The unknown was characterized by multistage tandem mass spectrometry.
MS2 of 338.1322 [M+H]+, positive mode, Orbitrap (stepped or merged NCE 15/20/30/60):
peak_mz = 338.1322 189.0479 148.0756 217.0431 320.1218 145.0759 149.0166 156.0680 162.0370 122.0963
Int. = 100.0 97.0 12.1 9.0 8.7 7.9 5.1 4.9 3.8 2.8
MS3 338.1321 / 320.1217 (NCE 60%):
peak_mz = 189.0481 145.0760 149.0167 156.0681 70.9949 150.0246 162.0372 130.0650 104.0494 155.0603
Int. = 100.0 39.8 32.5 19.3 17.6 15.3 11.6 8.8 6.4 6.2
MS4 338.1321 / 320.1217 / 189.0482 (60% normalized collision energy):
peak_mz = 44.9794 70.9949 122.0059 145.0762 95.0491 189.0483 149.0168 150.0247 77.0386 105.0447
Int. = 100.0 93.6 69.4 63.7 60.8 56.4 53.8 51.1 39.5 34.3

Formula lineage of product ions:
C19H20N3OS+, minus H2O gives C19H18N3S+, minus C9H9N gives C10H9N2S+
Question: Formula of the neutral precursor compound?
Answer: C19H19N3OS
Question: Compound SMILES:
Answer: Cc1cccc(NC(=O)Cc2csc(Nc3ccccc3)n2)c1C
